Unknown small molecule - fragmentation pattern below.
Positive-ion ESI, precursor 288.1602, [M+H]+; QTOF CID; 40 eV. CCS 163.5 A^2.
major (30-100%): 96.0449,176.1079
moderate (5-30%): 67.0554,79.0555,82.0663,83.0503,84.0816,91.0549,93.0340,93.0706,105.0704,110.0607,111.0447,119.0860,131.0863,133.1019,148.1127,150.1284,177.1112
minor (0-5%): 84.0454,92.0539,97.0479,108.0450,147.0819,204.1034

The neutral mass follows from [M+H]+ as 288.1602 - 1.0073 = 287.1529 Da.
17 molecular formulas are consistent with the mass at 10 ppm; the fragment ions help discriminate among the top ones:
C17H21NO3 +2.7 ppm, 87%
C11H22N5O2P +6.3 ppm, 88%
C10H18FN7O2 +8.1 ppm, 88%
Fragment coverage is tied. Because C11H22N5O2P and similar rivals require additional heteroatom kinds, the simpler C17H21NO3 is chosen (+2.7 ppm; RDBE 8).
The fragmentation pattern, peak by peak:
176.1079 C11H14NO+, loss of C6H8O2
150.1284 C10H16N+, loss of C7H6O3
133.1019 C10H13+, loss of C7H9NO3
119.0860 C9H11+, loss of C8H11NO3
105.0704 C8H9+, loss of C9H13NO3
96.0449 C5H6NO+, loss of C12H16O2
91.0549 C7H7+, loss of C10H15NO3
Matched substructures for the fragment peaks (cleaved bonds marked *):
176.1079 *C(=O)N1CC2C3C=CC(C3)C2(C)C1
150.1284 *N1CC2C3C=CC(C3)C2(C)C1
133.1019 *CC1C2C=CC(C2)C1(C)C*
105.0704 *C1C2C=CC(C2)C1(*)C
The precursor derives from rac-1-[(1R,2S,6R,7S)-2-methyl-4-azatricyclo[5.2.1.0,2,6]dec-8-ene-4-carbonyl]cyclopent-3-ene-1-carboxylic acid (C17H21NO3), SMILES C12C=CC(C1)C1(C)CN(C(=O)C3(C(=O)O)CC=CC3)CC21.
